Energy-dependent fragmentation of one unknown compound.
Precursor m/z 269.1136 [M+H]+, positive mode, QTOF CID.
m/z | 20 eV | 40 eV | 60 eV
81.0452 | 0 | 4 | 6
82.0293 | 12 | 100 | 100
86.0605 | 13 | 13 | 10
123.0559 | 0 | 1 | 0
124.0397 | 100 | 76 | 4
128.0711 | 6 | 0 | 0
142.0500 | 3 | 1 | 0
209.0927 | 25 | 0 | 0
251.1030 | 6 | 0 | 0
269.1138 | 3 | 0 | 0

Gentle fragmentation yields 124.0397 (C6H6NO2+) as the main ion, while stronger fragmentation makes 82.0293 (C4H4NO+) the main ion.
1. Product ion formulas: 209.0927 C10H13N2O3+; 124.0397 C6H6NO2+; 86.0605 C4H8NO+; 82.0293 C4H4NO+
2. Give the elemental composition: C12H16N2O5
3. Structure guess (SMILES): Cc1noc(C)c1C(=O)N1CCOCC1CC(=O)O
4. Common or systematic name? 2-[4-(3,5-dimethyl-1,2-oxazole-4-carbonyl)morpholin-3-yl]acetic acid
